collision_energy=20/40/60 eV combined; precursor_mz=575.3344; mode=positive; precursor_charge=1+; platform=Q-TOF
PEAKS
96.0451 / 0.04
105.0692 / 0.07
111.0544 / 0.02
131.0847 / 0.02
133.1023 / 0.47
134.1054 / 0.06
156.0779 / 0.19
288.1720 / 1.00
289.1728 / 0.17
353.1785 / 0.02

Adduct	[2M+H]+
Formula	C16H21N3O2
Smiles	Cc1cc(C)cc(C(C)NC(=O)NCc2cc(C)no2)c1
